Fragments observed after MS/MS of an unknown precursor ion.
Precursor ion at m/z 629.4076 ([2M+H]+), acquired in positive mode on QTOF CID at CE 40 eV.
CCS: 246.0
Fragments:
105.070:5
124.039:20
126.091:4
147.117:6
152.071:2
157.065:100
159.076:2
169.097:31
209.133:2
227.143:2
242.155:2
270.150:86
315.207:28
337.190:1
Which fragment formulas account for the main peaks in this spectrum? 315.207 C19H27N2O2+; 270.150 C17H20NO2+; 169.097 C8H13N2O2+; 157.065 C11H9O+; 124.039 C6H6NO2+
Which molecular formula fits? C19H26N2O2
Which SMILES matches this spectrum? CCCC(C)(NC(=O)c1ccc(CN(C)C)o1)c1ccccc1
Name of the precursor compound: 5-[(dimethylamino)methyl]-N-(2-phenylpentan-2-yl)furan-2-carboxamide
